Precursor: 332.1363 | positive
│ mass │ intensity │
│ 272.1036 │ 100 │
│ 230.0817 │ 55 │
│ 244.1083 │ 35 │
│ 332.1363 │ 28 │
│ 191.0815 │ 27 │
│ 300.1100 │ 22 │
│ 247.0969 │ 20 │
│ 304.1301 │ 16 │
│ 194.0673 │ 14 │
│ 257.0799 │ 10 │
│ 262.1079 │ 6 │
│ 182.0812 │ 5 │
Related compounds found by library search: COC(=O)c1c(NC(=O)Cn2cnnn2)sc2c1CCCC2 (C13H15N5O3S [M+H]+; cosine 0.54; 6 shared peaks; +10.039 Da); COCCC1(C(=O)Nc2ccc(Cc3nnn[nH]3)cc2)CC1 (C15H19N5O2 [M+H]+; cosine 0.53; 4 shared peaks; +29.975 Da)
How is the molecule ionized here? [M+H]+
Candidate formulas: C15H17N5O4 (+2.9 ppm), C13H22FN5S2 (-3.1 ppm), C14H28Cl2FNS (-4.0 ppm); 25 CHNOPSFCl formulas within 5 ppm
What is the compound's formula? C15H17N5O4
Deduced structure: COC(=O)C1=C(C)Nc2nnnn2C1c1ccc(OC)cc1OC
Instrument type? Orbitrap ID-X
Which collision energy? NCE 15
